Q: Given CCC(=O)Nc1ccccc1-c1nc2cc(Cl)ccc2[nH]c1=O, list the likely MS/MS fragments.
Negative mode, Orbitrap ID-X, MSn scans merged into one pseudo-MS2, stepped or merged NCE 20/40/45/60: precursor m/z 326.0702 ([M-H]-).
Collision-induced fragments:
strong (>30%): 166.0403 216.0557 [C14H6N3-] 242.0479 [C13H9ClN3-] 252.0322 [C14H7ClN3-]
medium (5-30%): 88.0189 [C6H2N-] 206.0714 [C13H8N3-] 270.0426 [C14H9ClN3O-] 326.0687 [C17H13ClN3O2-]
weak (<5%): 65.0142 72.0448 [C3H6NO-] 141.0453 142.0405 165.0451
